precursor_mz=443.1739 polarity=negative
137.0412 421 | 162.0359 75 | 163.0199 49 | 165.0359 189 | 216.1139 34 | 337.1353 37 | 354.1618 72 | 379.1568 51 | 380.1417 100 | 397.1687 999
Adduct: [M+HCOO]-
Candidate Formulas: C21H23FN4O3 (+0.7 ppm), C15H24FN8O2P (+3.3 ppm), C12H28FN8O2PS (-5.2 ppm), C22H32Cl2O2 (-5.6 ppm); 102 CHNOPSFCl formulas within 10 ppm
Formula: C21H23FN4O3
Fragments: 397.1687 C21H22FN4O3-; 165.0359 C9H6FO2-; 137.0412 C8H6FO-
Smiles: NC(=O)C1CCN(c2ncccc2CNC(=O)C2Cc3cc(F)ccc3O2)CC1
Name: 1-(3-{[(5-fluoro-2,3-dihydro-1-benzofuran-2-yl)formamido]methyl}pyridin-2-yl)piperidine-4-carboxamide
Instrument: Bruker timsTOF Pro 2
Collision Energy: 40 eV
Ccs: 204.9
